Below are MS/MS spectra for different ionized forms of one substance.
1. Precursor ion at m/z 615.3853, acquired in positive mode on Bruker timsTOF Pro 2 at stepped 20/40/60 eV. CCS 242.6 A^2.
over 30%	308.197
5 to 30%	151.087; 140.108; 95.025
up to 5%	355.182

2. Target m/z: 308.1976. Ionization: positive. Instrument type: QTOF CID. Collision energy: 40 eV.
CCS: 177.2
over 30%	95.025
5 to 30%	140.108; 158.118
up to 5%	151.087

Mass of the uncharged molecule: 307.1890 from 615.3853 as [2M+H]+, 307.1903 from 308.1976 as [M+H]+.
{"formula": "C16H25N3O3", "fragments": "from the [M+H]+ precursor, 158.118 C8H16NO2+; 151.087 C8H11N2O+; 140.108 C8H14NO+; 95.025 C4H3N2O+", "smiles": "CC(C)(C)n1cc(C(=O)N2CCCCC2CCC(=O)O)cn1"}
